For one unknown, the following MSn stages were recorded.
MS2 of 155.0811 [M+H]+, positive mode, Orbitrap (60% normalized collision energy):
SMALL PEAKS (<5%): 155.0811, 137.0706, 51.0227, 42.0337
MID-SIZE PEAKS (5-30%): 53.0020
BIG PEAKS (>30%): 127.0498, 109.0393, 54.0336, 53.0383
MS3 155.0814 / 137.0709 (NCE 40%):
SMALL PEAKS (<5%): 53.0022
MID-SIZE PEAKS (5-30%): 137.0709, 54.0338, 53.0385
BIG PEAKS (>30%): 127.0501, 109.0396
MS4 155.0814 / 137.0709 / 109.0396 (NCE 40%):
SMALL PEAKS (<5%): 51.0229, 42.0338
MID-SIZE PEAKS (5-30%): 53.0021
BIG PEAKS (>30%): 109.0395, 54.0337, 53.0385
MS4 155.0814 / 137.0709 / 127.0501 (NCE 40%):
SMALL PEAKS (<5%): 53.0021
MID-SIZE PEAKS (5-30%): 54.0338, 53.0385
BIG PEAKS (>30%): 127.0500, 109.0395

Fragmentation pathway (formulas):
C7H11N2O2+, minus H2O gives C7H9N2O+, minus C2H4 gives C5H5N2O+
- Write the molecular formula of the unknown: C7H10N2O2
- Which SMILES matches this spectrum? CCn1nc(C(=O)O)cc1C
